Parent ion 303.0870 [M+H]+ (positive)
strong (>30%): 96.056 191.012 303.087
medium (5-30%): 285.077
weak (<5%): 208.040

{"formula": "C12H10F4N4O", "fragments": "285.077 C12H9F4N4+; 191.012 C8H3F4O+; 96.056 C4H6N3+", "smiles": "Cc1nc(CNC(=O)c2ccc(F)c(C(F)(F)F)c2)n[nH]1", "name": "4-fluoro-N-[(5-methyl-1H-1,2,4-triazol-3-yl)methyl]-3-(trifluoromethyl)benzamide", "instrument": "Bruker timsTOF Pro 2", "collision_energy": "20 eV", "ccs": "168.8"}
